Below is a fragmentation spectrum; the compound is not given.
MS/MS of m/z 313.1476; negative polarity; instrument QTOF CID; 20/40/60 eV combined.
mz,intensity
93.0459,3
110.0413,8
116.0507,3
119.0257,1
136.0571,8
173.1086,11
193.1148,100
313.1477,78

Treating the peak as [M-H]- leaves a neutral of 313.1476 + 1.0073 = 314.1549 Da.
35 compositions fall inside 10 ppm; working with C17H19FN4O (+1.9 ppm; RDBE 10).
Peak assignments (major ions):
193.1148 C11H14FN2-, loss of C6H4N2O
173.1086 C11H13N2-, loss of C6H5FN2O
136.0571 C8H7FN-, loss of C9H11N3O
116.0507 C8H6N-, loss of C9H12FN3O
110.0413 C6H5FN-, loss of C11H13N3O
Product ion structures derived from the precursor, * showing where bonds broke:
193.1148 *N1CCN(c2ccccc2F)C(C)C1
173.1086 *c1ccccc1N1CCN(*)CC1C
110.0413 *N(*)c1ccccc1F
Match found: C17H19FN4O / CC1CN(C(=O)Nc2cccnc2)CCN1c1ccccc1F
